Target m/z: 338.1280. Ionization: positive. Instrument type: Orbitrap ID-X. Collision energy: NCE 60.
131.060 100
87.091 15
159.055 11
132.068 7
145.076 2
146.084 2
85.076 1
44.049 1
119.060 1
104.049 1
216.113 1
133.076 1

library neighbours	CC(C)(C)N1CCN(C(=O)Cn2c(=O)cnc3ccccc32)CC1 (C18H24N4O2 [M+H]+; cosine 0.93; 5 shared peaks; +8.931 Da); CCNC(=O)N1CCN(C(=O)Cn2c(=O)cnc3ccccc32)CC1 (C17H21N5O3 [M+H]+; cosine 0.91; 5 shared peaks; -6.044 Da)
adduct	[M+H]+
neutral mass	337.1209
formula	C14H19N5O3S
precursor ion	C14H20N5O3S+
fragments	159.055 C9H7N2O+; 132.068 C8H8N2+; 131.060 C8H7N2+; 87.091 C4H11N2+
smiles	CNS(=O)(=O)N1CCN(C(=O)Cc2c[nH]c3ncccc23)CC1
